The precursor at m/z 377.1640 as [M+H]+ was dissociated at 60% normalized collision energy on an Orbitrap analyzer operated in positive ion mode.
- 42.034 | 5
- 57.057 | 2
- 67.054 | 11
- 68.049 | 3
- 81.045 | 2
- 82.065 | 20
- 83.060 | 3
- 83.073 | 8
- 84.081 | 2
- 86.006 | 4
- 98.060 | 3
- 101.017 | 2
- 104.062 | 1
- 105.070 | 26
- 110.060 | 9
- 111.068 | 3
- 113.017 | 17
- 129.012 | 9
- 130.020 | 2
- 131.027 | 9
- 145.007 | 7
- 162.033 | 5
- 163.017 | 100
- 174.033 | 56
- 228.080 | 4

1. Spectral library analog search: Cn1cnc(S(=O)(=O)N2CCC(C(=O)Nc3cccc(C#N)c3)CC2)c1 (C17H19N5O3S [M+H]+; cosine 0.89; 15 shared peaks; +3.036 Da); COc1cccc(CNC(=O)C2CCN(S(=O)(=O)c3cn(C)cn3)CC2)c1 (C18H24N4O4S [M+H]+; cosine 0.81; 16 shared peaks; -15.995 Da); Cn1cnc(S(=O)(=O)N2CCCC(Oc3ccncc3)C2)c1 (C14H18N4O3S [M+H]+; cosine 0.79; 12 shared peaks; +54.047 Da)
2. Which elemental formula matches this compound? C18H24N4O3S
3. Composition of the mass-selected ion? C18H25N4O3S+
4. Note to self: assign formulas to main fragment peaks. 174.033 C5H8N3O2S+; 110.060 C6H8NO+; 105.070 C8H9+; 82.065 C5H8N+; 67.054 C5H7+
5. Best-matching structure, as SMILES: C1CN(S(=O)(=O)c2cn(C)cn2)CCC1C(=O)NCCc1ccccc1
